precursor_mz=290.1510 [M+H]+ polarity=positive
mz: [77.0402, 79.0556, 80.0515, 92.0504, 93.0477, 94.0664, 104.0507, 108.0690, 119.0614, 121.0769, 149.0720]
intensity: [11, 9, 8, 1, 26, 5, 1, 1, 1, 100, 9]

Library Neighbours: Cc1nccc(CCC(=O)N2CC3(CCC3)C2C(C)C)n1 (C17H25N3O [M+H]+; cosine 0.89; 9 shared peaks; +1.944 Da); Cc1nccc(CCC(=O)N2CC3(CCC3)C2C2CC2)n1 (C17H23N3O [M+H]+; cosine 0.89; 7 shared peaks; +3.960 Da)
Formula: C15H19N3O3
Fragments: 121.0769 C7H9N2+; 79.0556 C6H7+; 77.0402 C6H5+
Rdbe: 8
Smiles: c1cc(CCC(=O)NC2CC(C(=O)O)C3CC23)nc(C)n1
Instrument: Bruker timsTOF Pro 2
Collision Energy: 60 eV
